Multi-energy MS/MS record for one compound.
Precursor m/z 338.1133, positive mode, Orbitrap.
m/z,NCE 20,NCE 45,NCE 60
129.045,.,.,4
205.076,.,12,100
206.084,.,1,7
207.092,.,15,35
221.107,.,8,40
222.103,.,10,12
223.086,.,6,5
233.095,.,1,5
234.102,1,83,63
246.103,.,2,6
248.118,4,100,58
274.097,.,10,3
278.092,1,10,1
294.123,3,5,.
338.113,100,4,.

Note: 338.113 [C18H16N3O4+] is the top peak at low CE, replaced by 205.076 [C14H9N2+] once the energy is high.
{"adduct": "[M+H]+", "fragments": "278.092 C16H12N3O2+, 248.118 C16H14N3+, 234.102 C15H12N3+, 222.103 C14H12N3+, 207.092 C14H11N2+, 205.076 C14H9N2+", "formula": "C18H15N3O4", "smiles": "O=C(O)CC(Nc1nc(-c2ccccc2)nc2ccccc12)C(=O)O"}
